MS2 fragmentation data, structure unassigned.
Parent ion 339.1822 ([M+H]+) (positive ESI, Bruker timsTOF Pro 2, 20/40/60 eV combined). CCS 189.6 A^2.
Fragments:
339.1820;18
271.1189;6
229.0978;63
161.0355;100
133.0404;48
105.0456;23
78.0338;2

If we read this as [M+H]+, the neutral should be 339.1822 - 1.0073 = 338.1749 Da.
Elemental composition C19H22N4O2 (+1.9 ppm, RDBE 11), picked from 39 formulas within 10 ppm.
Which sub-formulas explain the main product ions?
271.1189 C14H15N4O2+, loss of C5H8
229.0978 C13H13N2O2+, loss of C6H10N2
161.0355 C8H5N2O2+, loss of C11H18N2
133.0404 C7H5N2O+, loss of C12H18N2O
105.0456 C6H5N2+, loss of C13H18N2O2
Cleavage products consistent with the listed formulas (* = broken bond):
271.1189 *n1c(=O)[nH]c2cc(C(=O)N(CCC#N)C3CC3)ccc21
229.0978 *C(=O)c1ccc2c(c1)[nH]c(=O)n2C1CCCC1
161.0355 *C(=O)c1ccc2c(c1)[nH]c(=O)n2*
133.0404 *c1ccc2c(c1)[nH]c(=O)n2*
With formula C19H22N4O2, the structure that explains the spectrum is N#CCCN(C(=O)c1ccc2c(c1)[nH]c(=O)n2C1CCCC1)C1CC1.
